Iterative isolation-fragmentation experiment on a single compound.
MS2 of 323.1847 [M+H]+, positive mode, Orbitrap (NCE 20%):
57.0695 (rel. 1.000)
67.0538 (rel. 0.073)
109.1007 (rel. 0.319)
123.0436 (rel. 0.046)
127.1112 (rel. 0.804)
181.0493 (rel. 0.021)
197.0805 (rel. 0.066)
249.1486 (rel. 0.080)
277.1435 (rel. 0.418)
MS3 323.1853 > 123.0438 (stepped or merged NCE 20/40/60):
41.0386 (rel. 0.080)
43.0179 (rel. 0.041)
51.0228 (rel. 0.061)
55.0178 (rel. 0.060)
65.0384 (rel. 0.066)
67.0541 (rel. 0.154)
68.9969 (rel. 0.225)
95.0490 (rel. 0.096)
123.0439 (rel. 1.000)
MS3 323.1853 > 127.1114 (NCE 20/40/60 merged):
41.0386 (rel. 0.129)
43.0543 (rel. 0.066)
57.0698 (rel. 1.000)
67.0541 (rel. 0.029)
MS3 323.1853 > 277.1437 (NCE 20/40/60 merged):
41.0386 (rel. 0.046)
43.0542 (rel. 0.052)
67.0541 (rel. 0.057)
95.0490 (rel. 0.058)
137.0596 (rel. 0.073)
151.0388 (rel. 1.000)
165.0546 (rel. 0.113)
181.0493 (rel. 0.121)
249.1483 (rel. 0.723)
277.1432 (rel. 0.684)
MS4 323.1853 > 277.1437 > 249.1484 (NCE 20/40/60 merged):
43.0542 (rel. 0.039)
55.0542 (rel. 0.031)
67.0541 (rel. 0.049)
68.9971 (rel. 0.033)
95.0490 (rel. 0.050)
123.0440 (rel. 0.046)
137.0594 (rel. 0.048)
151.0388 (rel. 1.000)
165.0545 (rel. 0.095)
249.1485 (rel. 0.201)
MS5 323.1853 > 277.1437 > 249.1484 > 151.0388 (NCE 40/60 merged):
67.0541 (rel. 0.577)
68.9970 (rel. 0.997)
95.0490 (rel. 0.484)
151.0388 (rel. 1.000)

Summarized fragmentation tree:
C18H27O5+ -(C11H20O3)-> C7H7O2+
C18H27O5+ -(C10H12O4)-> C8H15O+
C18H27O5+ -(C2H6O)-> C16H21O4+ -(CO)-> C15H21O3+ -(C7H14)-> C8H7O3+
1. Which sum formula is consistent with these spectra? C18H26O5
2. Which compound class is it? Organooxygen compounds / Carbonyl compounds
3. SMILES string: CCCCCCCC(=O)c1c(O)cc(O)cc1CC(=O)OCC
4. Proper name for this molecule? Cytosporone b
